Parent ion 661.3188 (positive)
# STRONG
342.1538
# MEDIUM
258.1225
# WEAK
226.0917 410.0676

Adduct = [2M+Na]+
Formula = C15H21N5O3
Smiles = CCc1cc(O)nc(CN2CC(OC)CC2c2nc(C)no2)n1
Name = 6-ethyl-2-{[(2R,4R)-4-methoxy-2-(3-methyl-1,2,4-oxadiazol-5-yl)pyrrolidin-1-yl]methyl}pyrimidin-4-ol
Instrument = Bruker timsTOF Pro 2
Collision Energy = 40 eV
Ccs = 257.3
